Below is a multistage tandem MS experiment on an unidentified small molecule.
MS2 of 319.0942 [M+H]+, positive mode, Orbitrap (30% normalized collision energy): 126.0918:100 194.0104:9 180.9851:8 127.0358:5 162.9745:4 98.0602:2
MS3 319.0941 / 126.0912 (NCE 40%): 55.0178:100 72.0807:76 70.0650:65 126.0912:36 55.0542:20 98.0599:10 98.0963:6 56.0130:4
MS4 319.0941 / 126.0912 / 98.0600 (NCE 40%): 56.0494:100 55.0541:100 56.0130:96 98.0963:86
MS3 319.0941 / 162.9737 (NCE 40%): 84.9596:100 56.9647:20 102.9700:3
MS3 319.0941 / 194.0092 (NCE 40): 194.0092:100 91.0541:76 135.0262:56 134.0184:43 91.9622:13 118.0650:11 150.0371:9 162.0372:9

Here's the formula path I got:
C16H19N2OS2+, minus C9H7NS2 gives C7H12NO+, minus C2H4 gives C5H8NO+
C16H19N2OS2+, minus C7H11NO gives C9H8NS2+
Best-fit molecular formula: C16H18N2OS2. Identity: 3-oxo-3-(1-pyrrolidinyl)propyl 4-phenyl-1,3-thiazol-2-yl sulfide. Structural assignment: O=C(CCSc1nc(-c2ccccc2)cs1)N1CCCC1.
